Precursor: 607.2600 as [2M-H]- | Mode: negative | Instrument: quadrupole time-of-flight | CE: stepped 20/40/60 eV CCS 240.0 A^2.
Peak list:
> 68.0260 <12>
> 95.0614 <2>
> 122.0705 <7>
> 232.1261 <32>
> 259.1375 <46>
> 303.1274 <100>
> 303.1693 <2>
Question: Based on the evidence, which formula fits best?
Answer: C15H17FN4O2
Question: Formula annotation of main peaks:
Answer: 122.0705 C6H8N3-, 68.0260 C2H2N3-
Question: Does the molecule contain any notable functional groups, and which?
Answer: carboxylic acid, tertiary amine, benzene ring, piperidine, aryl fluoride
Question: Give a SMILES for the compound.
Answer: O=C(O)C(c1ccc(F)cc1)N1CCCC(n2cncn2)C1
